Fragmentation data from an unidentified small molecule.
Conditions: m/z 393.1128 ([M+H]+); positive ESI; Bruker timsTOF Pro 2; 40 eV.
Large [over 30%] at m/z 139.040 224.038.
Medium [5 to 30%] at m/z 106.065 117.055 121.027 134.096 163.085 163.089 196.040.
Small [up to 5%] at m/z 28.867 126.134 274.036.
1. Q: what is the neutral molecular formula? C18H20N2O6S
2. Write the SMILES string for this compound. N(C)(Cc1cc(C(=O)O)c(C)o1)C(=O)c1cccc(N2CCCS2(=O)=O)c1
